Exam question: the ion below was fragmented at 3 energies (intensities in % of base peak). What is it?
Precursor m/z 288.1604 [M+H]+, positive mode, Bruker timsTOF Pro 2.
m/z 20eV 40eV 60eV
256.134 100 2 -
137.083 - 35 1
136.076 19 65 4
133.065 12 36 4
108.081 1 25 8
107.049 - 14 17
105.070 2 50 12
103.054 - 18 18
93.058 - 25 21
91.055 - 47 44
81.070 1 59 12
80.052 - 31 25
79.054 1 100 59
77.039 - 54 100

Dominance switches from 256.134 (C16H18NO2+) to 77.039 (C6H5+) across the collision energy range.
FORMULA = C17H21NO3
SMILES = c1cc(OCc2noc3c2CCCC3)ccc1CCOC
